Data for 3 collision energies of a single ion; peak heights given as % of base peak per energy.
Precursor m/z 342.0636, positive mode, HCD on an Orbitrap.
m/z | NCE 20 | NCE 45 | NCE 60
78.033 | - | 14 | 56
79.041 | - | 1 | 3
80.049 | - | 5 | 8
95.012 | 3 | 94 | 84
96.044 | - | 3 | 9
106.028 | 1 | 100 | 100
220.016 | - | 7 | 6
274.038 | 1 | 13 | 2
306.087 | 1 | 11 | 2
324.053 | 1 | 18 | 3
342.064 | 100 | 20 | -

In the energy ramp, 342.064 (C17H13ClN3O3+) starts as the base peak and 106.028 (C6H4NO+) ends as it.
1. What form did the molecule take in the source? [M+H]+
2. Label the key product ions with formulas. 324.053 C17H11ClN3O2+, 306.087 C17H12N3O3+, 274.038 C13H9ClN3O2+, 106.028 C6H4NO+, 95.012 C5H3O2+, 78.033 C5H4N+
3. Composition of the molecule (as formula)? C17H12ClN3O3
4. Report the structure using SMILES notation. O=C(Nc1ccc(NC(=O)c2ccco2)c(Cl)c1)c1cccnc1
